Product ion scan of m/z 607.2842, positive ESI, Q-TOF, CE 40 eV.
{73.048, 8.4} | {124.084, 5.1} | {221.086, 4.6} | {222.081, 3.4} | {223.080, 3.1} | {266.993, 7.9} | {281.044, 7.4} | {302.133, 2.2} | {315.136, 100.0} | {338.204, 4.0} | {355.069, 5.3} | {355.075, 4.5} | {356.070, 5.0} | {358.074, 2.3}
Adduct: [2M+Na]+
Formula: C13H20N6S
Smiles: CC(C)c1nsc(NCCc2nnc3n2CCCC3)n1
